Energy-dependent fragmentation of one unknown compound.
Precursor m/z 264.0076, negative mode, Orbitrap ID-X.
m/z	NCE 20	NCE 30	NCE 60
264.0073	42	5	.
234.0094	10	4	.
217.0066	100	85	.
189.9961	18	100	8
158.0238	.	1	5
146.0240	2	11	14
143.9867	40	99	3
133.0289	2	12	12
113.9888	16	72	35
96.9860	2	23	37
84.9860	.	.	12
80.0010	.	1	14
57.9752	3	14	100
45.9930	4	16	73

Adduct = [M-H]-
Formula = C10H7N3O4S
Class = Benzene and substituted derivatives / Benzoic acids and derivatives
Smiles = O=C(Nc1ncc([N+](=O)[O-])s1)c1ccccc1O
Name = Tizoxanide
